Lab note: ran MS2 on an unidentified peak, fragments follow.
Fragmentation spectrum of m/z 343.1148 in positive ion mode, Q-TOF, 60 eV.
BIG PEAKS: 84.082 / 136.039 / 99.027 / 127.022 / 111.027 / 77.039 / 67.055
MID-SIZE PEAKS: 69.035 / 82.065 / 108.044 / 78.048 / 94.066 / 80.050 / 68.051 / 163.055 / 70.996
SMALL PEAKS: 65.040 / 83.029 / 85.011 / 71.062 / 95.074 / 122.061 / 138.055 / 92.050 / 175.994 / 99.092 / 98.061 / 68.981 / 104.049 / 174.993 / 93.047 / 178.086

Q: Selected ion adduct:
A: [M+H]+
Q: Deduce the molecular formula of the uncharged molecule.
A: C15H22N2O3S2
Q: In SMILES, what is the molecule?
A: Cc1cc(C)c(S(=O)(=O)NC2CCN(C(=O)C3CC3)CC2)s1
